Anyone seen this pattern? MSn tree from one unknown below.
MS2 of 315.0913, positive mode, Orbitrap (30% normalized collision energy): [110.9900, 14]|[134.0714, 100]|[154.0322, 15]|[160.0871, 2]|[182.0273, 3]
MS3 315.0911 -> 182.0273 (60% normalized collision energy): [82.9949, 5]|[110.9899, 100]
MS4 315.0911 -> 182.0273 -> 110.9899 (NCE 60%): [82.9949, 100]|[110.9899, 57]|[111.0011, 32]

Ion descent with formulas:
C15H15N4O2S+ -(C7H7N3)-> C8H8NO2S+ -(C3H5NO)-> C5H3OS+
ADDUCT: [M+H]+
FORMULA: C15H14N4O2S
SMILES: CC(NC(=O)c1ccsc1)C(=O)Nc1nc2ccccc2[nH]1
NAME: N-(1H-1,3-BENZODIAZOL-2-YL)-2-[(THIOPHEN-3-YL)FORMAMIDO]PROPANAMIDE
